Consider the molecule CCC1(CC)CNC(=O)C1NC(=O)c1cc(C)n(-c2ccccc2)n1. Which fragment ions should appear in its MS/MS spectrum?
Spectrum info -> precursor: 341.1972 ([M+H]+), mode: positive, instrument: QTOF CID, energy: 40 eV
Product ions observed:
185.072 1.00 [C11H9N2O+]
140.107 0.09 [C8H14NO+]
97.102 0.05 [C7H13+]
184.089 0.05
142.053 0.05 [C9H6N2+]
Collision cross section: 185.4
